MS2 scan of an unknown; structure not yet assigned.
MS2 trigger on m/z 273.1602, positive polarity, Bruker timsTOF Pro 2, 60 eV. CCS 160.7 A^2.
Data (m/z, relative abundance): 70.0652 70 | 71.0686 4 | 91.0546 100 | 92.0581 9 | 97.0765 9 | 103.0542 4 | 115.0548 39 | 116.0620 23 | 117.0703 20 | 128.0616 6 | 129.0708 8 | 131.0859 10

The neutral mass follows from [M+H]+ as 273.1602 - 1.0073 = 272.1529 Da.
10 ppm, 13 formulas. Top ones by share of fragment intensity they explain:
C9H20N8S -0.9 ppm, 75%
C16H20N2O2 +1.6 ppm, 99%
C9H17FN8O +7.3 ppm, 86%
Highest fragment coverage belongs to C16H20N2O2, which deviates by +1.6 ppm and has RDBE 8.
Peak-by-peak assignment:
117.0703 C9H9+, loss of C7H12N2O2
116.0620 C9H8+, loss of C7H13N2O2
115.0548 C9H7+, loss of C7H14N2O2
91.0546 C7H7+, loss of C9H14N2O2; benzyl/tropylium
70.0652 C4H8N+, loss of C12H13NO2
Substructure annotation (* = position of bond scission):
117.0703 *C1CC1c1ccccc1
116.0620 *C1CC1c1ccccc1
115.0548 *C1CC1c1ccccc1
91.0546 *C(*)c1ccccc1
Thus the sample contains N-(2-oxopiperidin-3-yl)-2-[(1S,2R)-2-phenylcyclopropyl]acetamide (C16H20N2O2), drawn as O=C(CC1CC1c1ccccc1)NC1CCCNC1=O.
Chiral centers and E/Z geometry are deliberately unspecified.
